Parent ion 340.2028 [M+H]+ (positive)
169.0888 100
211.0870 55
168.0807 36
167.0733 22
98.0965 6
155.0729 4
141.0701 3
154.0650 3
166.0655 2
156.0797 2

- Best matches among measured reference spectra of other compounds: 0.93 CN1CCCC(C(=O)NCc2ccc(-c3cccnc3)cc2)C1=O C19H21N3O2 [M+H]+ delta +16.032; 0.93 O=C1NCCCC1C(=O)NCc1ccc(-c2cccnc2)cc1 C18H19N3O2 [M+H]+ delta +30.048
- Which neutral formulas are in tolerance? C20H25N3O2 (+2.5 ppm), C19H30ClNO2 (-2.9 ppm), C10H23F2N9O2 (+3.7 ppm); 29 CHNOPSFCl formulas within 10 ppm
- Best-fit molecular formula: C20H25N3O2
- Formula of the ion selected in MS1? C20H26N3O2+
- Interpreted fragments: 211.0870 C13H11N2O+; 169.0888 C12H11N+; 168.0807 C12H10N+; 167.0733 C12H9N+; 155.0729 C11H9N+; 98.0965 C6H12N+
- Putative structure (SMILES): COCC1CCCN(C(=O)NCc2ccc(-c3cccnc3)cc2)C1
- MS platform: Bruker timsTOF Pro 2
- Energy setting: 60 eV
- Collision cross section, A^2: 198.7
